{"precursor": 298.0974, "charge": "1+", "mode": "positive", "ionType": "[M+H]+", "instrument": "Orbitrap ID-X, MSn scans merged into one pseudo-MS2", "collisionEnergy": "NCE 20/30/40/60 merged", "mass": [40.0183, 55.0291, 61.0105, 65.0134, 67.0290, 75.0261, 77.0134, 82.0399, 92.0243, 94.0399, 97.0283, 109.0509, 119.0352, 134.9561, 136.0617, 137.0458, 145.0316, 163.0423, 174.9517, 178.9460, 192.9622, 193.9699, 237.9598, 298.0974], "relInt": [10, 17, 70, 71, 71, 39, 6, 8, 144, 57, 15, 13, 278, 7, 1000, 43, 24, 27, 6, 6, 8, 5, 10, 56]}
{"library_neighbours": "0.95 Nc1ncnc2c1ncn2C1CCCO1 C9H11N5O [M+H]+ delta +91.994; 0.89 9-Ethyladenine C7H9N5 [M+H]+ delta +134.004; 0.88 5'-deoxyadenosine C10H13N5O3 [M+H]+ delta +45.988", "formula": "C11H15N5O3S", "precursor_ion": "C11H16N5O3S+", "class": "Nucleosides, nucleotides, and analogues > 5-deoxyribonucleosides > 5-deoxy-5-thionucleosides", "np_class": "Carbohydrates; Nucleosides", "groups": "alcohol, thioether, imidazole, pyrimidine", "smiles": "CSCC1OC(n2cnc3c(N)ncnc32)C(O)C1O", "name": "2-(6-aminopurin-9-yl)-5-(methylsulfanylmethyl)oxolane-3,4-diol"}
